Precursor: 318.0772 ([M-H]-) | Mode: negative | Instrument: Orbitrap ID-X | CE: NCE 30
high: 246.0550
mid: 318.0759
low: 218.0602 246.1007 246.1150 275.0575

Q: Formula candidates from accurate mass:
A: C19H13NO4 (+0.1 ppm), C9H22NO7PS (-3.1 ppm), C20H9N5 (-4.1 ppm); 35 CHNOPSFCl formulas within 5 ppm
Q: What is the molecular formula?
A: C19H13NO4
Q: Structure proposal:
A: CCOC(=O)c1c2c3c(cccc3[nH]c1=O)C(=O)c1ccccc1-2
Q: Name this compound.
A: NQDI-1
